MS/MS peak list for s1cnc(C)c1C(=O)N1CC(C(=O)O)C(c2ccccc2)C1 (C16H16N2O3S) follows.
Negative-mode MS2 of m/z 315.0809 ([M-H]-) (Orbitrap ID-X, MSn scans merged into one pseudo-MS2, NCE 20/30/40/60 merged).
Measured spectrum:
mz,intensity,formula
70.9959,999,
98.0066,439,C4H4NS-
315.0804,175,C16H15N2O3S-
141.0123,151,C5H5N2OS-
117.0708,148,C9H9-
41.9983,91,CNO-
271.0904,80,C15H15N2OS-
55.9725,35,
69.9883,30,
